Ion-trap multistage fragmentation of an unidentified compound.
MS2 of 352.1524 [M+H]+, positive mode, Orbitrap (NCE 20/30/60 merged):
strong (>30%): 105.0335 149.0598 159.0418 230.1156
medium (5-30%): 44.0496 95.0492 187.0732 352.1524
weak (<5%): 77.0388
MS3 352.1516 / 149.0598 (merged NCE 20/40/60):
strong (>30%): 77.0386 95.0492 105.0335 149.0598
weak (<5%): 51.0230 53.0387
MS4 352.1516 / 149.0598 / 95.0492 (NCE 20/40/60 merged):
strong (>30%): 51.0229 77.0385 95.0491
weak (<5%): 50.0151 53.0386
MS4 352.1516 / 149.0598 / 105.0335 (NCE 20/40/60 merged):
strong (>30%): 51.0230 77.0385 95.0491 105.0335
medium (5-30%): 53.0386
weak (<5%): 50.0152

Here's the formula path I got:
C19H21F3NO2+, minus C10H12F3N gives C9H9O2+, minus C3H2O gives C6H7O+
C19H21F3NO2+, minus C10H12F3N gives C9H9O2+, minus C2H4O gives C7H5O+
Question: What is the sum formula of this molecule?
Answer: C19H20F3NO2
Question: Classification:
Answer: Benzoic acids and derivatives
Question: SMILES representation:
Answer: c1c(CC(C)NCCOC(=O)c2ccccc2)cccc1C(F)(F)F
Question: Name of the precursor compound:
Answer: benfluorex
